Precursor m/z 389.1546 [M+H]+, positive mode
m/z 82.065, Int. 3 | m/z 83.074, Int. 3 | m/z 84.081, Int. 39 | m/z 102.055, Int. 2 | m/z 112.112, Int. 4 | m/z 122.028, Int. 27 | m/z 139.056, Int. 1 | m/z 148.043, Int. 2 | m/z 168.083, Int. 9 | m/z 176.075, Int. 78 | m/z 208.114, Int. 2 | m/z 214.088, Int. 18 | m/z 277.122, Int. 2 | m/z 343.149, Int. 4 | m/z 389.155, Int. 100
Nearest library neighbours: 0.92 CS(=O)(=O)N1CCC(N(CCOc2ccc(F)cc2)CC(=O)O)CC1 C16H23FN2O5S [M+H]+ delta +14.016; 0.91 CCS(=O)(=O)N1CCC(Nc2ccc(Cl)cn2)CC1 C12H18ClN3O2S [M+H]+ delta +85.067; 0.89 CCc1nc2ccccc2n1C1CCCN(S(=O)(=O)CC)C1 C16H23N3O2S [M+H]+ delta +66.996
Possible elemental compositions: C10H25FN8O3S2 (-0.5 ppm), C15H19F3N6O3 (+0.6 ppm), C17H25FN2O5S (+1.3 ppm), C14H29O10P (-6.5 ppm), C12H23ClF2N6O4 (+9.2 ppm); 127 CHNOPSFCl formulas within 10 ppm
Proposed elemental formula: C17H25FN2O5S
Annotate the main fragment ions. 214.088 C10H13FNO3+, 176.075 C7H14NO2S+, 168.083 C9H11FNO+, 122.028 C3H8NO2S+, 84.081 C5H10N+
Best-matching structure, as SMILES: CCS(=O)(=O)N1CCC(N(CCOc2ccccc2F)CC(=O)O)CC1
What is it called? 2-{[1-(ethanesulfonyl)piperidin-4-yl][2-(2-fluorophenoxy)ethyl]amino}acetic acid
Which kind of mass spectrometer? Bruker timsTOF Pro 2
Which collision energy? 20/40/60 eV combined
CCS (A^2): 188.8
